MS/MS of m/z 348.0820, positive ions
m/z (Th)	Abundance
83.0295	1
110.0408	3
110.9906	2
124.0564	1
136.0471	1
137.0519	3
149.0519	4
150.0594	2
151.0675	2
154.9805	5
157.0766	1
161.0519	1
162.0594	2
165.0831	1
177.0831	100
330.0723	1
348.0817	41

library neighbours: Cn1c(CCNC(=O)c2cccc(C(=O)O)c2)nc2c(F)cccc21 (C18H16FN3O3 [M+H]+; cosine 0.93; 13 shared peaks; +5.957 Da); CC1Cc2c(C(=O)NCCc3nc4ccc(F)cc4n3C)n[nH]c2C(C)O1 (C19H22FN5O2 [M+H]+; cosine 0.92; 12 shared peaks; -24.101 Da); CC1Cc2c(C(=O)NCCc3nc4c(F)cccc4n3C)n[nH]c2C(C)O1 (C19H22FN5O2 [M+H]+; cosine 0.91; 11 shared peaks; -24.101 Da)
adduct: [M+H]+
candidate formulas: C16H14FN3O3S (+2.1 ppm), C16H17N3O2S2 (-4.3 ppm), C16H14F5NS (-5.7 ppm); 102 CHNOPSFCl formulas within 10 ppm
formula: C16H14FN3O3S
fragments: 177.0831 C10H10FN2+; 154.9805 C6H3O3S+; 149.0519 C8H6FN2+
smiles: Fc1cccc2c1nc(CCNC(=O)c1ccc(C(=O)O)s1)n2C
instrument: Bruker timsTOF Pro 2
collision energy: 20/40/60 eV combined
ccs: 180.9
